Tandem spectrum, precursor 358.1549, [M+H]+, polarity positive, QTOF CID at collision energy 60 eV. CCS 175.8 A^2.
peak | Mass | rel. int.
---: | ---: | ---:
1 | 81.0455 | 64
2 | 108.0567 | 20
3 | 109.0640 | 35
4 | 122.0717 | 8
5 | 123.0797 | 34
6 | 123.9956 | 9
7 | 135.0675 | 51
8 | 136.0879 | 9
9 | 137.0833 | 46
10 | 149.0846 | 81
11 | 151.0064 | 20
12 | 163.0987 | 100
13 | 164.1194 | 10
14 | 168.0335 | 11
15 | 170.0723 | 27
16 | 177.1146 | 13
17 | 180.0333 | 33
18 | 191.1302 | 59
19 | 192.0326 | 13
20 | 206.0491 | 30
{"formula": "C17H20ClN7", "rdbe": "11", "smiles": "CNc1cc(N2CCCC2CNc2nc(C)c(C#N)cc2Cl)ncn1"}
